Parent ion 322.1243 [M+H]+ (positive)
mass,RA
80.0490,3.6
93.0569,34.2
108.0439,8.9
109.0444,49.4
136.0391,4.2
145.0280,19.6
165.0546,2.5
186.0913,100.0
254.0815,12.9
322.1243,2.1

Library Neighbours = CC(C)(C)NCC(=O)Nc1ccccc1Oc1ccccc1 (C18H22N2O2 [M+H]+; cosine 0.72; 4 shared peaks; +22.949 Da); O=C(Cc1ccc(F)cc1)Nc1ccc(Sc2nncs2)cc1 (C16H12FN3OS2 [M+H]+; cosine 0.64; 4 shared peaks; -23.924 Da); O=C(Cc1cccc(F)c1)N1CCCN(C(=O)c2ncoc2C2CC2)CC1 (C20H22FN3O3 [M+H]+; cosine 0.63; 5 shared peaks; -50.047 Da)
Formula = C20H16FNO2
Smiles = c1(CC(=O)Nc2ccccc2Oc2ccccc2)cccc(F)c1
Instrument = Orbitrap ID-X
Collision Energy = merged NCE 20/30/60
